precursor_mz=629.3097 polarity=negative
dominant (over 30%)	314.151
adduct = [2M-H]-
neutral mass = 315.1583
formula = C17H21N3O3
fragments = 314.151 C17H20N3O3-
instrument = Bruker timsTOF Pro 2
collision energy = 20 eV
ccs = 249.4
